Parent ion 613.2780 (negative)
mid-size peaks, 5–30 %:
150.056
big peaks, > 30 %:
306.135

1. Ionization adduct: [2M-H]-
2. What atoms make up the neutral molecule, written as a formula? C16H21NO5
3. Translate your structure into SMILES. COc1ccccc1C(=O)NCC(C(=O)O)C1CCOCC1
4. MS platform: Bruker timsTOF Pro 2
5. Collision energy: 40 eV
6. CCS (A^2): 243.1
